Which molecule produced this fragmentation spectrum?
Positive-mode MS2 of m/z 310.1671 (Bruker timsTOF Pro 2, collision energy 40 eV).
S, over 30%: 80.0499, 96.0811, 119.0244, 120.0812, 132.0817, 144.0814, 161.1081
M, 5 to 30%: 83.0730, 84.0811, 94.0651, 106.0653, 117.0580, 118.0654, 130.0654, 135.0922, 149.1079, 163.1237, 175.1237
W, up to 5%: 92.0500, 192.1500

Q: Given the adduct [M+H]+, what is the neutral mass? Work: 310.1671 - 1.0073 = 309.1598 Da.
21 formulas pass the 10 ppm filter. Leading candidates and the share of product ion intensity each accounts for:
C14H20FN5O2 -0.9 ppm, 100%
C15H24N3O2P -2.6 ppm, 100%
C17H19N5O +2.8 ppm, 100%
C16H24ClN3O -3.1 ppm, 100%
Rather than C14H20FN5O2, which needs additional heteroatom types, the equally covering C17H19N5O is selected (+2.8 ppm, RDBE 11).
What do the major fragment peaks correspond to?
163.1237 C10H15N2+, loss of C7H5N3O
161.1081 C10H13N2+, loss of C7H7N3O
144.0814 C10H10N+, loss of C7H10N4O
132.0817 C9H10N+, loss of C8H10N4O
130.0654 C9H8N+, loss of C8H12N4O
120.0812 C8H10N+, loss of C9H10N4O
119.0244 C6H3N2O+, loss of C11H17N3
96.0811 C6H10N+, loss of C11H10N4O
80.0499 C5H6N+, loss of C12H14N4O
The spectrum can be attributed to 4-cyano-N-{[(2R,3S)-1-methyl-2-(pyridin-3-yl)pyrrolidin-3-yl]methyl}-1H-pyrrole-2-carboxamide, C17H19N5O, CN1CCC(CNC(=O)c2cc(C#N)c[nH]2)C1c1cccnc1.
